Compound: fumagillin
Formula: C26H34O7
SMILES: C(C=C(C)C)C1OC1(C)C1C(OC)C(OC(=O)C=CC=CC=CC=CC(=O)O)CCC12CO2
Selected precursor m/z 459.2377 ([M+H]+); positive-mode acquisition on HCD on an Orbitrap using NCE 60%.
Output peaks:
Tall [above 30% of base peak]: 79.0540 91.0540 103.0539 105.0696 131.0490 | Medium [5-30%]: 69.0697 93.0695 121.0648
